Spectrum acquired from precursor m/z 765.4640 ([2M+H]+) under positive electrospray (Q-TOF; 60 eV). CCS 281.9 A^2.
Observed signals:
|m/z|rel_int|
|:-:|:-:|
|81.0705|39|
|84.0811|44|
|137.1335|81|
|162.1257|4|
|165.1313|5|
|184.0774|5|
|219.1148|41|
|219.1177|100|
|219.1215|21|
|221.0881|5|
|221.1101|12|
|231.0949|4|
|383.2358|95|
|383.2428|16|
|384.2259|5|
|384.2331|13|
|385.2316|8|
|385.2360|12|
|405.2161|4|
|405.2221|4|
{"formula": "C20H34N2O3S", "diagnostic_ions": "84.0811 = tetrahydropyridinium (piperidine type)", "groups": "amide; sulfone; tertiary amine; piperidine", "smiles": "O=C(C1CCC2CCCCC2C1)N1CCC(N2CCS(=O)(=O)CC2)CC1", "name": "4-[1-(decahydronaphthalene-2-carbonyl)piperidin-4-yl]-1lambda6-thiomorpholine-1,1-dione"}
